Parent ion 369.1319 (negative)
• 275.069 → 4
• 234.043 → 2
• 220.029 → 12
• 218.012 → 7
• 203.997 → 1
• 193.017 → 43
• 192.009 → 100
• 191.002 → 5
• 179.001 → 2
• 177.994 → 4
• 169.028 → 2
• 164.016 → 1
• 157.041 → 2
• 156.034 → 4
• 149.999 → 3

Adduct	[M-H]-
Formula	C17H21ClF2N4O
Fragments	220.029 C10H7ClN3O-; 218.012 C10H5ClN3O-; 193.017 C9H6ClN2O-; 192.009 C9H5ClN2O-; 191.002 C9H4ClN2O-
Smiles	CCC1CN(Cc2nc3ccc(Cl)cc3c(=O)[nH]2)CCN1CC(F)F
Instrument	Bruker timsTOF Pro 2
Collision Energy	60 eV
Ccs	188.3
